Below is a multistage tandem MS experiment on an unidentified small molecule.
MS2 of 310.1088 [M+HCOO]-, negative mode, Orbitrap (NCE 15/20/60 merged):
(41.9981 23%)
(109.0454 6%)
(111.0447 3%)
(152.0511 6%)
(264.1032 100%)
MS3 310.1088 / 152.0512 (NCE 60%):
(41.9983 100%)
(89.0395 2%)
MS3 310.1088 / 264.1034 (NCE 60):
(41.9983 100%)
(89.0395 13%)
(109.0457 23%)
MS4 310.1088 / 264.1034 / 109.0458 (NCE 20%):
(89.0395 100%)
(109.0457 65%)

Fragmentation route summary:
C15H17FNO5-, minus C7H10O4 gives C8H7FNO-
C15H17FNO5-, minus CH2O2 gives C14H15FNO3-, minus C7H9NO3 gives C7H6F-
{"formula": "C14H16FNO3", "smiles": "Cc1ccc(F)cc1C(=O)NC1CCC(C(=O)O)C1"}
